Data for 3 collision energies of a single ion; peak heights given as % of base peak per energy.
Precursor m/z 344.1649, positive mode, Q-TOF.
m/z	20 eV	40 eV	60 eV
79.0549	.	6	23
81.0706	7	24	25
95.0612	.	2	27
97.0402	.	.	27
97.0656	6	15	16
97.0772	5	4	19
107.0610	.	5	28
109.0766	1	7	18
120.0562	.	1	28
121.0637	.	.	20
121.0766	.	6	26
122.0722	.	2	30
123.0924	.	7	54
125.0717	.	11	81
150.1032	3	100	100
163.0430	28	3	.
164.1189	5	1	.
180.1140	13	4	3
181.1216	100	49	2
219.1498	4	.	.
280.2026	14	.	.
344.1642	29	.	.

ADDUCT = [M+H]+
FRAGMENTS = 180.1140 C9H14N3O+; 163.0430 C6H11O3S+; 150.1032 C8H12N3+; 125.0717 C6H9N2O+; 123.0924 C7H11N2+; 122.0722 C6H8N3+; 121.0766 C7H9N2+; 120.0562 C6H6N3+
FORMULA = C15H25N3O4S
NAME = 2-(1-ethyl-1H-pyrazol-4-yl)-4-[2-(oxolan-2-yl)ethanesulfonyl]morpholine
SMILES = CCn1cc(C2CN(S(=O)(=O)CCC3CCCO3)CCO2)cn1
